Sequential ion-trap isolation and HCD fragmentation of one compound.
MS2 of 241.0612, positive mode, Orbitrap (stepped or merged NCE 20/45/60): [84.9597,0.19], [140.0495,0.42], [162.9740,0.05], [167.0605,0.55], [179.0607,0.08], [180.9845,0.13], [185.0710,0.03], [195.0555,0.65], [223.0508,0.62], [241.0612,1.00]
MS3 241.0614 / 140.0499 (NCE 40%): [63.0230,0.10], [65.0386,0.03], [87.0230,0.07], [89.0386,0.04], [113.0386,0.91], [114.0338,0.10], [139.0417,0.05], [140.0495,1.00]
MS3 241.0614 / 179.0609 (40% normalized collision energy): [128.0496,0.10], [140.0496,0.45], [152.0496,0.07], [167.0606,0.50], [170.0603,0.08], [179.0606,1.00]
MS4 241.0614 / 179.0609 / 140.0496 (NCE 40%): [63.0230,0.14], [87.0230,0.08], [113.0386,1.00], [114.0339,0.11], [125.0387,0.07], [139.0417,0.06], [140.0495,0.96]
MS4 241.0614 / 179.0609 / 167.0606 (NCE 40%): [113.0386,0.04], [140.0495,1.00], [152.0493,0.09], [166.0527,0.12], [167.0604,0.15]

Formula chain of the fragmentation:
C13H9N2O3+, minus CH2O3 gives C12H7N2+, minus C2HN gives C10H6N+
C13H9N2O3+, minus CH2O3 gives C12H7N2+, minus C gives C11H7N2+
{"adduct": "[M+H]+", "formula": "C13H8N2O3", "smiles": "O=C(O)c1c[nH]c2c(ccc3cccnc32)c1=O", "name": "1,4-DPCA"}
